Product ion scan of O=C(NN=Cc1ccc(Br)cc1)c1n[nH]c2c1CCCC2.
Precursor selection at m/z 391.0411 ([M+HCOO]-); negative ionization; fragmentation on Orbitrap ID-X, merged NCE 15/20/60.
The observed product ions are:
# mass/charge,Relative,Annotation
41.9980,31,CNO-
78.9182,4,Br-
91.0294,2,C5H3N2-
121.0763,12,C7H9N2-
164.0819,21,C8H10N3O-
345.0348,100,C15H14BrN4O-
